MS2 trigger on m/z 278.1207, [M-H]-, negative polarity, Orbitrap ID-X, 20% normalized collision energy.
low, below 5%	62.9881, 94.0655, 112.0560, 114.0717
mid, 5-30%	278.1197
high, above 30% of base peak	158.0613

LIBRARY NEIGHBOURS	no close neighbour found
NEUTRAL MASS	279.1282
CANDIDATE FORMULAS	C8H18FN7OS (+0.8 ppm), C12H19F2NO4 (-0.9 ppm), C15H18FNO3 (+3.2 ppm), C11H17N7S (+4.9 ppm); 8 CHNOPSFCl formulas within 5 ppm
FORMULA	C12H19F2NO4
GROUPS	carboxylic acid, carbamate, piperidine
SMILES	CC(C)(C)OC(=O)N1CCC(C)(C(=O)O)C(F)(F)C1
